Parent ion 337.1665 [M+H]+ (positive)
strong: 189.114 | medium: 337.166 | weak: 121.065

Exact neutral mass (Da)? 336.1586. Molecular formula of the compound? C19H20N4O2. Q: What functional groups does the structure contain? amide, methoxy, benzene ring. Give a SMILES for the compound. c1(-c2nncn2CC)ccccc1NC(=O)Cc1ccccc1OC. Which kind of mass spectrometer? Bruker timsTOF Pro 2. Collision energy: 20 eV. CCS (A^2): 175.1.
